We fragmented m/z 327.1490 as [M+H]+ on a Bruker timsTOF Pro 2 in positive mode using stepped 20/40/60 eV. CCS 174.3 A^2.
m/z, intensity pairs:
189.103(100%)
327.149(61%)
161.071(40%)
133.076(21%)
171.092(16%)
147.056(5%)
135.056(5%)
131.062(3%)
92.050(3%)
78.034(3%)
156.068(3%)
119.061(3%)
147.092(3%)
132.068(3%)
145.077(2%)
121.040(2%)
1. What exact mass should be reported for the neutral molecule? 326.1413
2. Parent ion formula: C14H23N4O3S+
3. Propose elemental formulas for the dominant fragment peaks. 189.103 C11H13N2O+; 171.092 C11H11N2+; 161.071 C9H9N2O+; 147.056 C8H7N2O+; 135.056 C7H7N2O+; 133.076 C8H9N2+; 131.062 C8H7N2+; 78.034 C5H4N+
4. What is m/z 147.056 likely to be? C8H7N2O+
5. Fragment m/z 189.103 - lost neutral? C3H10N2O2S
6. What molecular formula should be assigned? C14H22N4O3S
7. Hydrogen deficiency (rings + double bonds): 6
8. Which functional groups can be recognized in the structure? amide, aniline nitrogen, sulfonamide, pyridine, piperidine
9. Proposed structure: CC(CNC(=O)c1cccnc1N1CCCCC1)S(N)(=O)=O
10. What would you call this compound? 2-(piperidin-1-yl)-N-(2-sulfamoylpropyl)pyridine-3-carboxamide
